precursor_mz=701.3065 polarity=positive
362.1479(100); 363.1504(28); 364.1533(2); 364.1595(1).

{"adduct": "[2M+Na]+", "formula": "C19H21N3O3", "instrument": "Bruker timsTOF Pro 2", "collision_energy": "20 eV", "ccs": "252.3"}
